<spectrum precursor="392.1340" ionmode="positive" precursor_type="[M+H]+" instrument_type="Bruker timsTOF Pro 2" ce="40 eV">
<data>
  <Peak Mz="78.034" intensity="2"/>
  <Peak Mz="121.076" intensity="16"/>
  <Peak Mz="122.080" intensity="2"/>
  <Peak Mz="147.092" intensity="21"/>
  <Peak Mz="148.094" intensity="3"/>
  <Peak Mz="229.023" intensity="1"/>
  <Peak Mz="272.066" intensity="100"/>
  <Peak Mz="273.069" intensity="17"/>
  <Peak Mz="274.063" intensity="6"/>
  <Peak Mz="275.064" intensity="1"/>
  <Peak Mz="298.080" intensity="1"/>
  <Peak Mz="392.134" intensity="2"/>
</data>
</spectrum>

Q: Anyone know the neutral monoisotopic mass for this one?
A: 391.1267
Q: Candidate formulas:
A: C21H18FN5S (+0.1 ppm), C9H18F4N9O2P (+2.6 ppm), C11H26ClN5O6S (-6.4 ppm); 127 CHNOPSFCl formulas within 10 ppm
Q: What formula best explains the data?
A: C21H18FN5S
Q: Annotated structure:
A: Fc1ccc(-c2csc3ncnc(N4CCN(c5ccccn5)CC4)c23)cc1
